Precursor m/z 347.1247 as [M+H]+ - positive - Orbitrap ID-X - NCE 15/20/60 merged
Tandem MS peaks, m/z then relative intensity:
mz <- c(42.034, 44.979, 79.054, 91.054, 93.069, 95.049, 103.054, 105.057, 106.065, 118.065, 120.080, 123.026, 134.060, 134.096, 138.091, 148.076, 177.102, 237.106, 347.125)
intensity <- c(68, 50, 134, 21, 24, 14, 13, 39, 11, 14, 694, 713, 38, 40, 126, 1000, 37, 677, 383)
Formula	C18H22N2OS2
Smiles	CN(C)c1cccc(C(=O)N2CCSC(c3cccs3)CC2)c1
